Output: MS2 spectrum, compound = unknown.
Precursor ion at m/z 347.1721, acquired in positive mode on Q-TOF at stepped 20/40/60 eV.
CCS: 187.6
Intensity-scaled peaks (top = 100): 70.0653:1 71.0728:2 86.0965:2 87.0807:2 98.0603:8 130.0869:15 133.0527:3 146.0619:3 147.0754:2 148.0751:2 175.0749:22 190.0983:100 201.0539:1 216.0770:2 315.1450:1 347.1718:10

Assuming [M+H]+, what neutral mass results? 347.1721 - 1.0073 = 346.1648 Da.
10 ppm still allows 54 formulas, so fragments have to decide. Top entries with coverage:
C10H22N10O2S +0.1 ppm, 100%
C17H22N4O4 +2.1 ppm, 100%
C11H23N8O3P +5.1 ppm, 99%
C15H19FN8O -5.1 ppm, 100%
C10H19FN10O3 +6.5 ppm, 100%
Equal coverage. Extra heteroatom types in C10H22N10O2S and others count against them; C17H22N4O4 stands (+2.1 ppm, RDBE 9).
MS2 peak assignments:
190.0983 C10H12N3O+, loss of C7H11NO3
130.0869 C6H12NO2+, loss of C11H11N3O2
98.0603 C5H8NO+, loss of C12H15N3O3
Verdict: COC(=O)NC(C(=O)Nc1cc(-c2ccccc2OC)n[nH]1)C(C)C (formula C17H22N4O4).
